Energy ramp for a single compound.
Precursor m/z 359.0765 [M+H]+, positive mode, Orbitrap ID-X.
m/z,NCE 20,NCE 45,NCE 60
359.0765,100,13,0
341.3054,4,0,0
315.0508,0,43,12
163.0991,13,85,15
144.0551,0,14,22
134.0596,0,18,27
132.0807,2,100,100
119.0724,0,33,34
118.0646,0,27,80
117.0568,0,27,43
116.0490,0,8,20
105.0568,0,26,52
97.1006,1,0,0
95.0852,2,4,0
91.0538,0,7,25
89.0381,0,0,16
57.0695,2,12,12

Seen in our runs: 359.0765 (C16H15ClF3N2O2+) tops the low-energy scan, 132.0807 (C9H10N+) tops the high-energy scan.
FORMULA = C16H14ClF3N2O2
SMILES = FC(F)(F)c1cnc(Oc2ccc(N3CCOCC3)cc2)c(Cl)c1
